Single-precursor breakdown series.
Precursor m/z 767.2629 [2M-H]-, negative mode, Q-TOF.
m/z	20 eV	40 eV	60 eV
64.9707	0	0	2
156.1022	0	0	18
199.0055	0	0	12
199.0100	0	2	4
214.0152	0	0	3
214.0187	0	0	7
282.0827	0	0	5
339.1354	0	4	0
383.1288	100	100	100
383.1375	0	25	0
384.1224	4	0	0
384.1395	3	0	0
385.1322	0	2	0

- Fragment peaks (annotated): 199.0055 C8H7O4S-; 156.1022 C8H14NO2-
- Anyone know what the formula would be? C17H24N2O6S
- Connectivity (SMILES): CCN(CC(=O)O)C1CCN(S(=O)(=O)c2ccc3c(c2)OCCO3)CC1
- What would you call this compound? 2-{[1-(2,3-dihydro-1,4-benzodioxine-6-sulfonyl)piperidin-4-yl](ethyl)amino}acetic acid
